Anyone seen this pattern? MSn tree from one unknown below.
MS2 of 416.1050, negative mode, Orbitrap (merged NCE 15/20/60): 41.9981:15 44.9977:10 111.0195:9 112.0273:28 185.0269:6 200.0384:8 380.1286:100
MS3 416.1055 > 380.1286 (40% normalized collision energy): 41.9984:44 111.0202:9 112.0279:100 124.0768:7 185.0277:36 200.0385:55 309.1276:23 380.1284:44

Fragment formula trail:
C17H23ClN3O5S- -(ClH)-> C17H22N3O5S-
Q: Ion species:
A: [M+Cl]-
Q: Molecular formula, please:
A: C17H23N3O5S
Q: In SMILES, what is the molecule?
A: COCc1ccccc1S(=O)(=O)N1CCC(C2(C)NC(=O)NC2=O)CC1
